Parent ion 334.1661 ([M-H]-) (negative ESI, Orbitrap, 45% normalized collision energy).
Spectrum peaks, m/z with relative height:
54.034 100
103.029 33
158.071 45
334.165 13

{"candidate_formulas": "C18H25NO5 (+0.3 ppm), C11H22F5N5O (-3.2 ppm), C12H26N5O4P (+3.4 ppm), C19H21N5O (-3.7 ppm), C19H26FNOS (+4.4 ppm); 14 CHNOPSFCl formulas within 5 ppm", "formula": "C19H21N5O", "smiles": "CN(C)c1cccc(C(=O)NCc2cc(-c3cccnc3)nn2C)c1"}
